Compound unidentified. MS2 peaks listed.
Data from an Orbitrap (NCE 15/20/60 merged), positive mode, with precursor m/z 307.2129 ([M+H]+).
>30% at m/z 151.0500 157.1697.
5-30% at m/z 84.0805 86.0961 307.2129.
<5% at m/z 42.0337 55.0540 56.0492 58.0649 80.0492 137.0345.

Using [M+H]+, the arithmetic 307.2129 - 1.0073 gives 306.2056 Da for M.
Within 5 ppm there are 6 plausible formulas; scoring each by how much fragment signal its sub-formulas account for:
C16H26N4O2 +0.2 ppm, 100%
C9H26N10S -2.1 ppm, 99%
C11H27ClN8 +2.9 ppm, 61%
On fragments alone C16H26N4O2 and C9H26N10S are a draw. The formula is C16H26N4O2 (+0.2 ppm, RDBE 6).
Working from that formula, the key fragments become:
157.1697 C9H21N2+, loss of C7H6N2O2
151.0500 C7H7N2O2+, loss of C9H20N2
86.0961 C5H12N+, loss of C11H15N3O2
84.0805 C5H10N+, loss of C11H17N3O2
56.0492 C3H6N+, loss of C13H21N3O2
Annotated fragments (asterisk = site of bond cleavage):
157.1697 *N1CCC(CN(CC)CC)C1
151.0500 *C(=O)Nc1ccn(C)c(=O)c1
86.0961 *CN(CC)CC
84.0805 *CN(CC)CC
Record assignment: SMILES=C1CC(CN(CC)CC)CN1C(=O)Nc1ccn(C)c(=O)c1; formula=C16H26N4O2
